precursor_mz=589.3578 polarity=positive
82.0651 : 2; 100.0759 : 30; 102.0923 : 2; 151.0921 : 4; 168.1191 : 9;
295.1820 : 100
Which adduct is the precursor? [2M+H]+. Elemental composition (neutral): C16H23FN2O2. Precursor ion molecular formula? C32H47F2N4O4+. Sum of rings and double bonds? 6. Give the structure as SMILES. CC1OCCNC1C(=O)NCC(C)(C)c1ccccc1F. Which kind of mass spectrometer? Bruker timsTOF Pro 2. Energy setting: stepped 20/40/60 eV. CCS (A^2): 235.7.
